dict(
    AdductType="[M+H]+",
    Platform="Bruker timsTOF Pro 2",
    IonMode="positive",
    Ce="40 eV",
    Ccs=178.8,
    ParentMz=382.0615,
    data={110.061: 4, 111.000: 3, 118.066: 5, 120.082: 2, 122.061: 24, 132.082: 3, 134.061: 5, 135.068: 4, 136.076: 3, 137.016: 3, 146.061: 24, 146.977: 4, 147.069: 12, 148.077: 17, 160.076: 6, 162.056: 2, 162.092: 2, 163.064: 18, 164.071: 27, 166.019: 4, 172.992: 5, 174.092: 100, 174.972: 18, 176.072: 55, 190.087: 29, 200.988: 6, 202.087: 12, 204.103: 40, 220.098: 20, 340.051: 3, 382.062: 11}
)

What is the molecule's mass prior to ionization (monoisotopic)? 381.0535
Major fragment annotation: 204.103 C12H14NO2+; 176.072 C10H10NO2+; 174.092 C11H12NO+
How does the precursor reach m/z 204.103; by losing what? C6H4Cl2O2
Give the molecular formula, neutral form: C18H17Cl2NO4
Canonical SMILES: c1cc(OCC(O)COc2ccc3c(c2)NC(=O)CC3)c(Cl)cc1Cl
